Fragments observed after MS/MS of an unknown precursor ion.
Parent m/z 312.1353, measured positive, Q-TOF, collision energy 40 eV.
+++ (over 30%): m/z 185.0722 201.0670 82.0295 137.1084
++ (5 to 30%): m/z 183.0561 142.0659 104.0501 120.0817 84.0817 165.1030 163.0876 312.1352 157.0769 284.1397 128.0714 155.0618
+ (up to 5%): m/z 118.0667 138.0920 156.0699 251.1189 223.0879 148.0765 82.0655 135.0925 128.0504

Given [M+H]+, one obtains M = 312.1353 - 1.0073 = 311.1280 Da.
Got 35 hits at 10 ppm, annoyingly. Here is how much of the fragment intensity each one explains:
C17H17N3O3 +3.3 ppm, 99%
C11H18N7O2P +6.6 ppm, 95%
C10H14FN9O2 +8.3 ppm, 100%
Rather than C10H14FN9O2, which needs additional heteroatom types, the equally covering C17H17N3O3 is selected (+3.3 ppm, RDBE 11).
Here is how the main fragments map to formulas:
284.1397 C16H18N3O2+, loss of carbon monoxide (CO)
201.0670 C11H9N2O2+, loss of C6H9NO
185.0722 C11H9N2O+, loss of C6H9NO2
183.0561 C11H7N2O+, loss of C6H11NO2
157.0769 C10H9N2+, loss of C7H9NO3
128.0714 C6H10NO2+, loss of C11H8N2O
104.0501 C7H6N+, loss of C10H12N2O3
84.0817 C5H10N+, loss of C12H8N2O3; tetrahydropyridinium (piperidine type)
82.0295 C4H4NO+, loss of C13H14N2O2
Fragmentation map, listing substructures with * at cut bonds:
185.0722 *C(=O)c1cnc(-c2ccccc2)nc1
183.0561 *C(=O)c1cnc(-c2ccccc2)nc1
157.0769 *c1cnc(-c2ccccc2)nc1
128.0714 *N1CCCCC1C(=O)O
Compound: 1-(2-phenylpyrimidine-5-carbonyl)piperidine-2-carboxylic acid. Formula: C17H17N3O3. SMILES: O=C(O)C1CCCCN1C(=O)c1cnc(-c2ccccc2)nc1.
